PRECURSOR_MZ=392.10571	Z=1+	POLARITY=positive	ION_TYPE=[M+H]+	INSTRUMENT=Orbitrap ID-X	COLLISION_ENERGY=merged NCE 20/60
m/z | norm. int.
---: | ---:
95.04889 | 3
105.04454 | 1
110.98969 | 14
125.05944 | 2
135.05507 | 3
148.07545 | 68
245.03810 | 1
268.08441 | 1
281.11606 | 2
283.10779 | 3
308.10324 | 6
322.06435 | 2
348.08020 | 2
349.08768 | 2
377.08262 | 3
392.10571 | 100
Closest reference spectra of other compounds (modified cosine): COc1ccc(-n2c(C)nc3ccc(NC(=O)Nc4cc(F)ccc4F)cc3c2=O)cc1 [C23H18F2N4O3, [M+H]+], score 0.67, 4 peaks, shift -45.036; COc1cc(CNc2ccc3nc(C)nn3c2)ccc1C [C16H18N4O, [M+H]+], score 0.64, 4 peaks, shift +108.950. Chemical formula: C21H17N3O3S. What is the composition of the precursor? C21H18N3O3S+. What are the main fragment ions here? 308.10324 C17H14N3O3+; 110.98969 C5H3OS+; 95.04889 C6H7O+. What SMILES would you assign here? COc1ccc(-n2c(C)nc3ccc(NC(=O)c4cccs4)cc3c2=O)cc1.
